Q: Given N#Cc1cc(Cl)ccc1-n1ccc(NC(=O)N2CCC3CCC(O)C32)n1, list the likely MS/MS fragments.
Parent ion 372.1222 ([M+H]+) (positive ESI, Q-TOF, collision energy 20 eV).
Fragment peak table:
126.092:17[C7H12NO+] 128.108:3[C7H14NO+] 136.076:5[C8H10NO+] 154.087:96[C8H12NO2+] 245.024:9[C11H6ClN4O+] 354.112:4[C18H17ClN5O+] 372.123:100[C18H19ClN5O2+]
